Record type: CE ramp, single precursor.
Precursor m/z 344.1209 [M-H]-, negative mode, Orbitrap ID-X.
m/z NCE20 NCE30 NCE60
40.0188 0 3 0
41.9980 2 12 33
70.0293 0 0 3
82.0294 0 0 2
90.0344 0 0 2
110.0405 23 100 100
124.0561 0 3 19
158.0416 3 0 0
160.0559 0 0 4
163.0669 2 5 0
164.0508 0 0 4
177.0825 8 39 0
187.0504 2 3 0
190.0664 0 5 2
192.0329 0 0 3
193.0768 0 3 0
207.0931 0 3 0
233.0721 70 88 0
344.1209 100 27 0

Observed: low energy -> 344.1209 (C18H16F2N3O2-) base peak; high energy -> 110.0405 (C6H5FN-) base peak.
FORMULA	C18H17F2N3O2
SMILES	Cc1cc(N2CCC(NC(=O)Nc3ccc(F)cc3)C2=O)ccc1F
NAME	3-[1-(4-FLUORO-3-METHYLPHENYL)-2-OXOPYRROLIDIN-3-YL]-1-(4-FLUOROPHENYL)UREA
